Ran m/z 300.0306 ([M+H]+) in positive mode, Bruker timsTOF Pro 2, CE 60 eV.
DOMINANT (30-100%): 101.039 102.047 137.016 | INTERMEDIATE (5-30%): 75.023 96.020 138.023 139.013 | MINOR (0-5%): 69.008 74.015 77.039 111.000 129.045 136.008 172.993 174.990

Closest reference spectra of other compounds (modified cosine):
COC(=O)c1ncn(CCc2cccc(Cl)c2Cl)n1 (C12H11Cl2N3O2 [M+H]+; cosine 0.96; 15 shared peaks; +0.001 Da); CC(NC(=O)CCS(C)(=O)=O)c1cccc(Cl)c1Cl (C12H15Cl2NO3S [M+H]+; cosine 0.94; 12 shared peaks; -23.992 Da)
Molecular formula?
C12H11Cl2N3O2
What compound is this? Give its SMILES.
Clc1cc(Cl)cc(CCn2cnc(C(=O)OC)n2)c1
